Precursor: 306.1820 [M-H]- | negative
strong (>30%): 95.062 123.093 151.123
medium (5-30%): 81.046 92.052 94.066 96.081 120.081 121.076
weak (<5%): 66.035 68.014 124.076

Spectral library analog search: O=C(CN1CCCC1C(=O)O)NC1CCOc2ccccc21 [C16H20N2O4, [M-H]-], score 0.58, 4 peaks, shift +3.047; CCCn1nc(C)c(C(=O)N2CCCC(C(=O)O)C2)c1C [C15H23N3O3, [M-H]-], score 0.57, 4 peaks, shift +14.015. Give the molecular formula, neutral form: C16H25N3O3. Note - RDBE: 6. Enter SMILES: CC(=O)N1CCC(NC(=O)c2conc2C(C)C)C(C)(C)C1. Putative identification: N-(1-acetyl-3,3-dimethylpiperidin-4-yl)-3-(propan-2-yl)-1,2-oxazole-4-carboxamide. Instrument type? Bruker timsTOF Pro 2. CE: 60 eV. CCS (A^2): 176.9.
